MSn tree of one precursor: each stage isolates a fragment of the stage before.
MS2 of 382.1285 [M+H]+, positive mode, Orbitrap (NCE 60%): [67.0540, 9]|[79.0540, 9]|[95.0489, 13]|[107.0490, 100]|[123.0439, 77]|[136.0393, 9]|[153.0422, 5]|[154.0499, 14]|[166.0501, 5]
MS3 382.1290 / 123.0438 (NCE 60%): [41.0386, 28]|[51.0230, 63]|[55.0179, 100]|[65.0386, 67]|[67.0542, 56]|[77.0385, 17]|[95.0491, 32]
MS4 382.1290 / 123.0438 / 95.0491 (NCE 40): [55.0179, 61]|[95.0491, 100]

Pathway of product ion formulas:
C21H20NO6+, minus C14H13NO4 gives C7H7O2+, minus CO gives C6H7O+
formula: C21H19NO6
name: Lavendustin A
smiles: c1c(N(Cc2ccccc2O)Cc2cc(O)ccc2O)ccc(O)c1C(=O)O
